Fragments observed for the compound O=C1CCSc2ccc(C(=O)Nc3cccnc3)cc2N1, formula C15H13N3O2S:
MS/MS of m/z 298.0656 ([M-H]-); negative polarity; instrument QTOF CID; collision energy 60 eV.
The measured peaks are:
above 30% of base peak: [94.9960 106.9967 [C6H3S-] 121.0004 [C6H3NS-] 150.0017 [C7H4NOS-]]
5-30%: [91.0442 [C6H5N-] 93.0467 [C5H5N2-] 106.9997 109.0134 144.0442 [C9H6NO-] 148.9912 163.0096 [C8H5NOS-] 201.0197]
below 5%: [119.0231 [C6H3N2O-] 120.0441 [C7H6NO-] 124.0201 134.0042 134.0065 [C7H4NS-] 136.0209 178.0309 [C12H4NO-]]
